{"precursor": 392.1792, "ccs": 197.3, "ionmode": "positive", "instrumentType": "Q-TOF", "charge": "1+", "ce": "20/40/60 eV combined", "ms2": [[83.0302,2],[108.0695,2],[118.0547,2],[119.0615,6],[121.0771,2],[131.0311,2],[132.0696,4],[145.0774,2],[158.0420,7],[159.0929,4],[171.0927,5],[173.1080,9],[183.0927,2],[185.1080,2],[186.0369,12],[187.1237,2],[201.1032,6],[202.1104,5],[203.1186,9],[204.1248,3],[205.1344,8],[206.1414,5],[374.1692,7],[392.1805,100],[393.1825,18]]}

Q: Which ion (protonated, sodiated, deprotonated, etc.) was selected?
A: [M+H]+
Q: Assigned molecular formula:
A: C20H23F2N3O3
Q: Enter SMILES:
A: O=C(Nc1ccccc1N1CCC(CO)CC1)c1ccnc(OCC(F)F)c1
